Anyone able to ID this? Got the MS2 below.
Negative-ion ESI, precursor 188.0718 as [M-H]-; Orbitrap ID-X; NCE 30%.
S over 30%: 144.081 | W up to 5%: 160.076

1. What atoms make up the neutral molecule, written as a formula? C11H11NO2
2. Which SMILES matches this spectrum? Cc1ccc2[nH]c(C(=O)O)c(C)c2c1
